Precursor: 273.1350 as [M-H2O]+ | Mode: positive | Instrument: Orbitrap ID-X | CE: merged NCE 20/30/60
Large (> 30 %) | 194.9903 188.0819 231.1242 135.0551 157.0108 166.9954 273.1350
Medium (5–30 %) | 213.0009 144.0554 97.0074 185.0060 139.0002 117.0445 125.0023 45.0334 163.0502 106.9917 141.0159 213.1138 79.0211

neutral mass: 291.1471
candidate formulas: C10H22N5O3P (+0.3 ppm), C11H21F4NO3 (+1.2 ppm), C14H23F2NOS (-2.5 ppm), C16H21NO4 (-3.2 ppm); 8 CHNOPSFCl formulas within 5 ppm
formula: C16H21NO4
